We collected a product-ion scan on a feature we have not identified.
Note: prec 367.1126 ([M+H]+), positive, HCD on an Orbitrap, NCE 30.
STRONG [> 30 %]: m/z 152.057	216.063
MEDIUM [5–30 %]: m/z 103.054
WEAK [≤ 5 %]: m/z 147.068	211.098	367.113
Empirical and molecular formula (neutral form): C15H13F3N6O2. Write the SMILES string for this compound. Nc1nc(OCc2ccc(CNC(=O)C(F)(F)F)cc2)c2[nH]cnc2n1.
